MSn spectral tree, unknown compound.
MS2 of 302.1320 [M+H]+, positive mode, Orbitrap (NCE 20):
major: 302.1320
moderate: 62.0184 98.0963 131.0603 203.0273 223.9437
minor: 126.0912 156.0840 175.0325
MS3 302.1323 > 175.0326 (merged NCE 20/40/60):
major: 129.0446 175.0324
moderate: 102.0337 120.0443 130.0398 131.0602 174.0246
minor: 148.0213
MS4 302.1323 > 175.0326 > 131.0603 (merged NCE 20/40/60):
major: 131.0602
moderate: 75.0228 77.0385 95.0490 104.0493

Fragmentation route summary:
C16H20N3OS+ -(C7H13NO)-> C9H7N2S+ -(CS)-> C8H7N2+
Formula	C16H19N3OS
Smiles	O=C(CSc1ncnc2ccccc12)N1CCCCCC1
Name	1-(azepan-1-yl)-2-(quinazolin-4-ylthio)ethanone
